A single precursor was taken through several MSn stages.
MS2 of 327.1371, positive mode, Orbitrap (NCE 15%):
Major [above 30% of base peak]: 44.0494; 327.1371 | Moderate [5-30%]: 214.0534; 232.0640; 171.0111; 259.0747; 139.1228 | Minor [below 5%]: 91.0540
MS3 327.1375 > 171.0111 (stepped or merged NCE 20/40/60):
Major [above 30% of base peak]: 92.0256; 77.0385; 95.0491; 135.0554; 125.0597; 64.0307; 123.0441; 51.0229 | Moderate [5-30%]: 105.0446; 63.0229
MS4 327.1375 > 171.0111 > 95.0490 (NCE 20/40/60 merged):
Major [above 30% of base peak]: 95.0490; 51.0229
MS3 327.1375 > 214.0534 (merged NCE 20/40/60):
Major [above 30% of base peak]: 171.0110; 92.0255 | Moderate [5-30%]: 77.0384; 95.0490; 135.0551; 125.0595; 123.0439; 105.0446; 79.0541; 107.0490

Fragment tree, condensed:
C15H23N2O4S+ -(C8H16N2O)-> C7H7O3S+ -(CO2S)-> C6H7O+
C15H23N2O4S+ -(C6H11NO)-> C9H12NO3S+
Adduct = [M+H]+
Formula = C15H22N2O4S
Smiles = COc1ccc(S(=O)(=O)N(C)CC(=O)NC2CCCC2)cc1
